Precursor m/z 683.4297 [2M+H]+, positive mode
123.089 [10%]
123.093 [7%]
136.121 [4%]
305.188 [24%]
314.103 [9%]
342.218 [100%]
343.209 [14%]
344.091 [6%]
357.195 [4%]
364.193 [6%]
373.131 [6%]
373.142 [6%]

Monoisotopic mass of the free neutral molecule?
341.2103
Elemental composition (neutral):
C20H27N3O2
List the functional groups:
amide; pyridine
Can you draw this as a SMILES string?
C12CC3CC(C1)CC(C(=O)NCC(=O)NC(C)c1cccnc1)(C3)C2
MS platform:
Bruker timsTOF Pro 2
Energy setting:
40 eV
Collision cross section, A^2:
262.6
